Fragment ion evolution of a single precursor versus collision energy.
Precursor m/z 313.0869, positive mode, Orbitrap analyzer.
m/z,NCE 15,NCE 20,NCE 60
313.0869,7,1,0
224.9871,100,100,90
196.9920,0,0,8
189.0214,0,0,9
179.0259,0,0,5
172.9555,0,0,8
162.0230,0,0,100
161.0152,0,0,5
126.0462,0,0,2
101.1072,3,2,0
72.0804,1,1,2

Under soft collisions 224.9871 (C11H7Cl2O+) leads; under hard collisions 162.0230 (C10H7Cl+) leads.
Question: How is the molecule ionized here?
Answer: [M+H]+
Question: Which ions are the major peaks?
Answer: 224.9871 C11H7Cl2O+, 162.0230 C10H7Cl+
Question: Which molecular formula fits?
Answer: C15H18Cl2N2O
Question: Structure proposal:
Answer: CN(C)CCNCc1ccc(-c2cc(Cl)cc(Cl)c2)o1
